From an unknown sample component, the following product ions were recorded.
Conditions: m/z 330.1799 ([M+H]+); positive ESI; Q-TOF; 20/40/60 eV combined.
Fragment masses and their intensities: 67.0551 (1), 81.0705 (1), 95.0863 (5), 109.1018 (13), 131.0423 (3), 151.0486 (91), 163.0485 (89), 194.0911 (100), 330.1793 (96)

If [M+H]+ is correct, the neutral compound is 330.1799 - 1.0073 = 329.1726 Da.
Formula: C16H22F3N3O, +3.4 ppm, RDBE 6 (one of 33 candidates at 10 ppm).
Formulas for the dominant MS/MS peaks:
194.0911 C7H11F3N3+, loss of C9H12O
163.0485 C6H6F3N2+, loss of C10H17NO
151.0486 C5H6F3N2+, loss of C11H17NO
109.1018 C8H13+, loss of C8H10F3N3O
95.0863 C7H11+, loss of C9H12F3N3O
Cleavage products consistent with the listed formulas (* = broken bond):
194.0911 *N(C)Cc1nccn1CC(F)(F)F
163.0485 *Cc1nccn1CC(F)(F)F
151.0486 *c1nccn1CC(F)(F)F
109.1018 *CC1CC2CCC1C2
Answer: 2-{bicyclo[2.2.1]heptan-2-yl}-N-methyl-N-{[1-(2,2,2-trifluoroethyl)-1H-imidazol-2-yl]methyl}acetamide; C16H22F3N3O; CN(Cc1nccn1CC(F)(F)F)C(=O)CC1CC2CCC1C2
